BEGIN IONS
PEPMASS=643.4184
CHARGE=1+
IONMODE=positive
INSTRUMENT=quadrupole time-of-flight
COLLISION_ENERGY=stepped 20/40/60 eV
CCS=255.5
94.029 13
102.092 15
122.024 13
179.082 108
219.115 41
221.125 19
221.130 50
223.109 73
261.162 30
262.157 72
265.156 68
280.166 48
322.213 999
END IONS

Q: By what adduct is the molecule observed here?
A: [2M+H]+
Q: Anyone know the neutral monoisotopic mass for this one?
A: 321.2052
Q: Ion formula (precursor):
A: C34H55N6O6+
Q: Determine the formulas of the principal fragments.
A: 322.213 C17H28N3O3+, 280.166 C14H22N3O3+, 265.156 C14H21N2O3+, 221.130 C12H17N2O2+, 179.082 C9H11N2O2+
Q: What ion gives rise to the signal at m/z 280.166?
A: C14H22N3O3+
Q: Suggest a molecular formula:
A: C17H27N3O3
Q: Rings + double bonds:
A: 6
Q: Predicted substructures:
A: amide; alcohol; tertiary amine; pyridine; piperazine
Q: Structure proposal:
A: CC(C)Oc1cccnc1C(=O)N1CC(C)N(CCO)C(C)C1
